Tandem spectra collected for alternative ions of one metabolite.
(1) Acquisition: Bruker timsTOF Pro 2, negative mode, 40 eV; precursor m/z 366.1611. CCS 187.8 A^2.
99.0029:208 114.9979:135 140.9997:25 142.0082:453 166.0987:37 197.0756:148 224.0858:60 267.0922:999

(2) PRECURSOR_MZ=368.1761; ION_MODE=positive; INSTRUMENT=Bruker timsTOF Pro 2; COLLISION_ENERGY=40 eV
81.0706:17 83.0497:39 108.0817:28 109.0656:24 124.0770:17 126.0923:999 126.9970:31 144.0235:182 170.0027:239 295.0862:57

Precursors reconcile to 367.1684 from 366.1611 as [M-H]-, 367.1688 from 368.1761 as [M+H]+.
Assigned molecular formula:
C16H25N5O3S
For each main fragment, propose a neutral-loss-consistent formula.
from the [M-H]- precursor, 267.0922 C11H15N4O2S-; 224.0858 C10H14N3OS-; 197.0756 C9H13N2OS-; 142.0082 C4H4N3OS-; 99.0029 C3H3N2S-
What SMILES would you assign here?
C(N)(=O)c1cnc(NC(=O)CC2CCCN(C(=O)NCC(C)C)C2)s1
Identity:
3-{[(5-carbamoyl-1,3-thiazol-2-yl)carbamoyl]methyl}-N-(2-methylpropyl)piperidine-1-carboxamide
